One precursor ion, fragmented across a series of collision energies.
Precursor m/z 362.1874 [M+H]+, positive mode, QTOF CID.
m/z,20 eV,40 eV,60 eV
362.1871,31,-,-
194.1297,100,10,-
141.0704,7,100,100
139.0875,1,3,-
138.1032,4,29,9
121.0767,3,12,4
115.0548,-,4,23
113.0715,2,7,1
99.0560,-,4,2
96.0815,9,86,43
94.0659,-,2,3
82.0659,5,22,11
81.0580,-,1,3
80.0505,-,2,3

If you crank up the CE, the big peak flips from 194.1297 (C10H16N3O+) to 141.0704 (C11H9+).
1. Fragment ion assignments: 194.1297 C10H16N3O+; 141.0704 C11H9+; 138.1032 C7H12N3+; 121.0767 C7H9N2+; 96.0815 C6H10N+
2. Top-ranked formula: C22H23N3O2
3. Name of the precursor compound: rac-1-[(1R,5R)-1-(5-ethyl-1,3,4-oxadiazol-2-yl)-2-azabicyclo[3.2.0]heptan-2-yl]-2-(naphthalen-1-yl)ethan-1-one
4. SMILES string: CCc1nnc(C23CCC2CCN3C(=O)Cc2cccc3ccccc23)o1
